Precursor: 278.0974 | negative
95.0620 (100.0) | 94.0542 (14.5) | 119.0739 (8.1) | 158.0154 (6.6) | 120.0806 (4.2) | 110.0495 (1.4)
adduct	[M-H]-
neutral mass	279.1041
candidate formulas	C7H16F3N3O5 (+1.7 ppm), C13H17N3O2S (+1.9 ppm), C10H15F6NO (-4.0 ppm), C8H18ClN7S (+5.0 ppm), C15H18ClNO2 (+7.4 ppm); 24 CHNOPSFCl formulas within 10 ppm
formula	C13H17N3O2S
fragments	158.0154 C5H6N2O2S-; 120.0806 C8H10N-; 119.0739 C8H9N-; 95.0620 C5H7N2-; 94.0542 C5H6N2-
smiles	Cc1ccc(NS(=O)(=O)c2c(C)n[nH]c2C)cc1C
instrument	Bruker timsTOF Pro 2
collision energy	40 eV
ccs	165.1
